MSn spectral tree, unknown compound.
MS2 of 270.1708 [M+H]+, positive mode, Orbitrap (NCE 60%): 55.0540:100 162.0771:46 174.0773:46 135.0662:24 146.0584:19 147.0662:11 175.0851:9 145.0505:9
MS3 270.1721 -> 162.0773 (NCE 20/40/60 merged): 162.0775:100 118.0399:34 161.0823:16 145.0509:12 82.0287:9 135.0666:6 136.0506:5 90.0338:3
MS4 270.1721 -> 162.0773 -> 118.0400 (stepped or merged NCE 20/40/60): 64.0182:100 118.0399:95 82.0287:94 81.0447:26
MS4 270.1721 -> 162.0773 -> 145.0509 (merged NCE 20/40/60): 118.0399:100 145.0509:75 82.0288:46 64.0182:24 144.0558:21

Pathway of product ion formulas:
C15H20N5+ -(C8H12)-> C7H8N5+ -(CH4N2)-> C6H4N3+
C15H20N5+ -(C8H12)-> C7H8N5+ -(H3N)-> C7H5N4+
formula	C15H19N5
smiles	Nc1ccc2c(N(CC3CC3)CC3CC3)ncnc2n1
